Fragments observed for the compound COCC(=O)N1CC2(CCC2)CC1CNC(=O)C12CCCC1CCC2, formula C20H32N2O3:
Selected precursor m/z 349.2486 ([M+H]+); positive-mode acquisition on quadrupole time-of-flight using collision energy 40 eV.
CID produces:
strong [above 30% of base peak]	109.102
medium [5-30%]	67.055, 124.113, 195.150, 196.134
weak [below 5%]	79.055, 81.045, 107.087
Collision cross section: 190.7
